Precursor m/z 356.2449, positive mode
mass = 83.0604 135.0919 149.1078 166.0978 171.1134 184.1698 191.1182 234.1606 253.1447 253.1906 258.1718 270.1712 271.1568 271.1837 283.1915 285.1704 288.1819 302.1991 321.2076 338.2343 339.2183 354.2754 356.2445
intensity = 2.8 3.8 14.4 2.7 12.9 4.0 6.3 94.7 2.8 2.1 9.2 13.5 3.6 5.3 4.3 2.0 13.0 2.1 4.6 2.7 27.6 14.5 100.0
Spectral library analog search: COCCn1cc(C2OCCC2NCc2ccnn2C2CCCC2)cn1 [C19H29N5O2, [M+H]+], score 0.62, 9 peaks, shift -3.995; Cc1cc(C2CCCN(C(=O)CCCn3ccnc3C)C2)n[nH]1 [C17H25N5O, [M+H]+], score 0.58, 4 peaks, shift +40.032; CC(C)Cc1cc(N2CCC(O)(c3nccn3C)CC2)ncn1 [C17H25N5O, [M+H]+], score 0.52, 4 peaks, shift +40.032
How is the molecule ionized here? [M+H]+
Formula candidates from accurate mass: C20H29N5O (+1.2 ppm), C16H34FNO6 (+1.7 ppm), C19H34ClN3O (-4.0 ppm), C19H33NO5 (+4.9 ppm), C13H34N5O4P (+7.8 ppm); 19 CHNOPSFCl formulas within 10 ppm
Formula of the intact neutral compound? C20H29N5O
Major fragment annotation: 339.2183 C20H27N4O+, 288.1819 C15H22N5O+, 270.1712 C15H20N5+, 234.1606 C13H20N3O+, 149.1078 C9H13N2+
Best-matching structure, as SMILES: c1cc(CNC2CCOC2c2cnn(CC3CC3)c2)n(C2CCCC2)n1
Which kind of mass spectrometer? Bruker timsTOF Pro 2
Which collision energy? 20 eV
CCS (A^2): 196.6
